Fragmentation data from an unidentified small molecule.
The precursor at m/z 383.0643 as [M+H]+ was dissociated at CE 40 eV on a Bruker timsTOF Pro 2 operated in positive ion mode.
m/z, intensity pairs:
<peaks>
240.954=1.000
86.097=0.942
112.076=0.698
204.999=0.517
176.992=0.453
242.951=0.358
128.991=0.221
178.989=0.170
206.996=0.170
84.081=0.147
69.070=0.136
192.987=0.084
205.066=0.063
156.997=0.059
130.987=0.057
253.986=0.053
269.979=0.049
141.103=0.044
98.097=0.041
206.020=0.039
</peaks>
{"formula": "C14H17ClF2N2O4S", "smiles": "Clc1cc(S(=O)(=O)NCC(=O)N2CCCCC2)ccc1OC(F)F"}
